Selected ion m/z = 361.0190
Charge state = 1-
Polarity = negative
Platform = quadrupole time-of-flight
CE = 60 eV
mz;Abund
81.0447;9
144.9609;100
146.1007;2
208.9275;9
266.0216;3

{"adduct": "[M-H]-", "neutral_mass": "362.0259", "candidate_formulas": "C14H16Cl2N2O3S (+1.1 ppm), C10H11FN6O4S2 (-1.2 ppm), C12H14F4O4S2 (-1.9 ppm); 173 CHNOPSFCl formulas within 10 ppm", "formula": "C14H16Cl2N2O3S", "groups": "sulfone, benzene ring, aryl chloride", "smiles": "CC(c1nc(C(C)(C)C)no1)S(=O)(=O)c1ccc(Cl)c(Cl)c1", "name": "3-tert-butyl-5-[1-(3,4-dichlorobenzenesulfonyl)ethyl]-1,2,4-oxadiazole"}
